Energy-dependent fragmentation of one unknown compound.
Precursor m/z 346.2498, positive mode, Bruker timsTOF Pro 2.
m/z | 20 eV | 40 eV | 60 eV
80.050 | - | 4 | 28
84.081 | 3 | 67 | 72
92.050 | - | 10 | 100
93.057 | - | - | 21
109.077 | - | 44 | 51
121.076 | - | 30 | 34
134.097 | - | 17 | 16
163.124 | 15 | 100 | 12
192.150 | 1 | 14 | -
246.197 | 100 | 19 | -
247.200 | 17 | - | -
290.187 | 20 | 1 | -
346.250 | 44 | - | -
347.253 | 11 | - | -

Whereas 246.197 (C15H24N3+) is the most intense fragment under gentle conditions, 92.050 (C6H6N+) prevails under harsh ones.
ADDUCT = [M+H]+
FRAGMENTS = 290.187 C16H24N3O2+, 246.197 C15H24N3+, 192.150 C11H18N3+, 163.124 C10H15N2+, 134.097 C9H12N+, 121.076 C7H9N2+, 109.077 C6H9N2+, 92.050 C6H6N+
FORMULA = C20H31N3O2
SMILES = CC(C)(C)OC(=O)N1CCC(N(Cc2ccccn2)CC2CC2)CC1
